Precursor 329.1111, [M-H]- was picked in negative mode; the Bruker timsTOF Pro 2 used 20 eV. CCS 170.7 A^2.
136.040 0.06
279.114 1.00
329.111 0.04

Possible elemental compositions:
C9H18F3N6O2P (+0.9 ppm), C18H16F2N2O2 (+1.2 ppm), C12H26O6S2 (+3.9 ppm); 67 CHNOPSFCl formulas within 10 ppm
Assigned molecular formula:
C18H16F2N2O2
What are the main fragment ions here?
279.114 C17H15N2O2-, 136.040 C7H6NO2-
Connectivity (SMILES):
c12ccccc1[nH]cc2CCNC(=O)c1ccccc1OC(F)F
